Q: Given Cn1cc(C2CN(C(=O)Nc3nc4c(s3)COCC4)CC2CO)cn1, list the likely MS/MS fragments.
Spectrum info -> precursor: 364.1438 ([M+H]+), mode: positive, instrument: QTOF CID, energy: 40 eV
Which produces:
x = 95.0609 | rel_int = 0.62 / x = 106.0650 | rel_int = 0.15 / x = 121.0763 | rel_int = 0.39 / x = 135.0923 | rel_int = 0.41 / x = 145.0770 | rel_int = 0.16 / x = 147.0921 | rel_int = 0.64 / x = 153.0126 | rel_int = 0.43 / x = 153.1031 | rel_int = 0.39 / x = 165.1028 | rel_int = 0.14 / x = 173.0714 | rel_int = 0.14 / x = 178.0975 | rel_int = 0.18 / x = 182.1298 | rel_int = 0.45 / x = 183.0230 | rel_int = 1.00 / x = 190.0980 | rel_int = 0.13 / x = 191.0814 | rel_int = 0.22 / x = 208.1089 | rel_int = 0.27.
CCS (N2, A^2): 194.8
